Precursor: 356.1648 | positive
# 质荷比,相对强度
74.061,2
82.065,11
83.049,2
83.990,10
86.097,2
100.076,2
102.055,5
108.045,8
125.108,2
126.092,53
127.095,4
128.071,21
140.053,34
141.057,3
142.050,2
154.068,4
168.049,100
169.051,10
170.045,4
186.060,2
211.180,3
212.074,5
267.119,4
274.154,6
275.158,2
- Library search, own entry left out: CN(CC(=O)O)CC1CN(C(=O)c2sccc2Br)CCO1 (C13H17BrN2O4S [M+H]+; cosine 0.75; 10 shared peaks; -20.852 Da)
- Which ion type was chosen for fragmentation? [M+H]+
- Formulas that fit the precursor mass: C16H22F5NO2 (+1.3 ppm), C13H23F6NO3 (-1.9 ppm), C16H25N3O4S (+2.7 ppm); 58 CHNOPSFCl formulas within 10 ppm
- Candidate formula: C16H25N3O4S
- For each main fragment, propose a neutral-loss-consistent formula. 212.074 C10H14NO2S+, 168.049 C8H10NOS+, 140.053 C7H10NS+, 128.071 C6H10NO2+, 126.092 C7H12NO+, 108.045 C6H6NO+, 83.990 C3H2NS+, 82.065 C5H8N+
- What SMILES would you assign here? CN(CC(=O)O)CC1CN(C(=O)c2cnc(C(C)(C)C)s2)CCO1
- What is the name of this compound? 2-({[4-(2-tert-butyl-1,3-thiazole-5-carbonyl)morpholin-2-yl]methyl}(methyl)amino)acetic acid
- Which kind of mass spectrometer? Bruker timsTOF Pro 2
- Collision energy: 40 eV
- Collision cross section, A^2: 187.8
